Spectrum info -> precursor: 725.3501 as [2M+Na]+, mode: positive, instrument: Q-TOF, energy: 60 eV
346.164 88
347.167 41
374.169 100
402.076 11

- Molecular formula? C18H21N7O
- Interpreted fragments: 374.169 C18H21N7NaO+
- Structure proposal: C1CCC(c2nnn[nH]2)CN1C(=O)c1ccc(-n2nc(C)cc2C)cc1
